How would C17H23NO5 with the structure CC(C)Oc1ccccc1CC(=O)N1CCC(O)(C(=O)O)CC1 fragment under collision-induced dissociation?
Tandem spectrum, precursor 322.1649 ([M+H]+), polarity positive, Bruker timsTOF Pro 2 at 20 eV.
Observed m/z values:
Mass|Height|ion
107.049|3|C7H7O+
128.071|3|C6H10NO2+
135.044|6|C8H7O2+
146.081|51|C6H12NO3+
202.135|7|
280.118|100|C14H18NO5+
322.165|45|C17H24NO5+
